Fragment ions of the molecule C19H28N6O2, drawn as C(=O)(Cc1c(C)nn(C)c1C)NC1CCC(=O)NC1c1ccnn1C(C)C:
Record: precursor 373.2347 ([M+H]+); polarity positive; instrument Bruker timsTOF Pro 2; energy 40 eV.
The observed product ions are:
    123.092,"100"
    164.082,"10"
    151.087,"10"
    136.087,"8"
    206.129,"3"
CCS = 191.0
